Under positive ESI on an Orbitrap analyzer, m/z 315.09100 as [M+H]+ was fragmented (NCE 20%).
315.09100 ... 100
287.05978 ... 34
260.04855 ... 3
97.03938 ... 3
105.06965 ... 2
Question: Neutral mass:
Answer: 314.0837
Question: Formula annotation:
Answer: C15H14N4O2S
Question: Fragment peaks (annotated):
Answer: 287.05978 C13H11N4O2S+
Question: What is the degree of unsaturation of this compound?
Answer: 11
Question: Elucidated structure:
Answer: CCOc1cc(C(=O)Nc2nc3c(C)cccc3s2)ncn1
Question: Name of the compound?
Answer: 6-ethoxy-N-(4-methyl-1,3-benzothiazol-2-yl)pyrimidine-4-carboxamide
